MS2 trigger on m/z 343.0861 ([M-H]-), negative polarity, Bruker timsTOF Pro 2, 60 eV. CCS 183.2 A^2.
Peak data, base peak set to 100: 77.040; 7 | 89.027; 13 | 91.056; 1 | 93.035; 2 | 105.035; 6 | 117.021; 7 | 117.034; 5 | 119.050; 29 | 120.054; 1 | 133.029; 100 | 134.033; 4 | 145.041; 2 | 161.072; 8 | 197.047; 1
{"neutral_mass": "344.0928", "fragments": "133.029 C8H5O2-; 119.050 C8H7O-; 89.027 C6H3N-", "formula": "C18H17ClN2O3", "groups": "amide; benzene ring; aryl chloride", "smiles": "CN(C)C(=O)c1ccc(Cl)c(NC(=O)C2COc3ccccc32)c1"}
